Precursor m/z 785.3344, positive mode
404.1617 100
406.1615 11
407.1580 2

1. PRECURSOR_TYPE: [2M+Na]+
2. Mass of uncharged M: 381.1722
3. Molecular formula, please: C18H27N3O4S
4. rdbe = 7
5. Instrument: Bruker timsTOF Pro 2
6. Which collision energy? 40 eV
7. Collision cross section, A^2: 278.8
